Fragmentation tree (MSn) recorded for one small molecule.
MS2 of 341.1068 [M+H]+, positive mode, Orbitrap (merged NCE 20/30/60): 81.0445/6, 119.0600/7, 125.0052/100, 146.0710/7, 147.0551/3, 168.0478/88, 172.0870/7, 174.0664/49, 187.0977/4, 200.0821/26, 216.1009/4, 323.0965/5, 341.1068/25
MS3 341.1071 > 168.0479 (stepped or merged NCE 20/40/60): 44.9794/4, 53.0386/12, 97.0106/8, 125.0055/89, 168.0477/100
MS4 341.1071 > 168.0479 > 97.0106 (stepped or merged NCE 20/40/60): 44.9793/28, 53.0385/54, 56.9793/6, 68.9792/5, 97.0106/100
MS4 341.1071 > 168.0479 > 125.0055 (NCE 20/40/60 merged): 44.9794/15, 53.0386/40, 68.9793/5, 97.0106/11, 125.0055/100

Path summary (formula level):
C17H17N4O2S+ -(C9H7N3O)-> C8H10NOS+ -(C3H5NO)-> C5H5S+
C17H17N4O2S+ -(C9H7N3O)-> C8H10NOS+ -(C2H5N)-> C6H5OS+
1. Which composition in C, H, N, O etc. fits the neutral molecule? C17H16N4O2S
2. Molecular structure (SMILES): Cc1csc(C(=O)NCCn2ccn3nc(-c4ccco4)cc23)c1
